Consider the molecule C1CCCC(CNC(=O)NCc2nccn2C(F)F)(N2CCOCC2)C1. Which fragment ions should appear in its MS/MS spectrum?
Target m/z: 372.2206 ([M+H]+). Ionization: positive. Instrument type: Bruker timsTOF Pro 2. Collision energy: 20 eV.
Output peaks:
mz,intensity
88.0764,2
112.1126,3
131.0421,3
148.0687,34
174.0480,6
225.1605,57
285.1530,32
372.2211,100
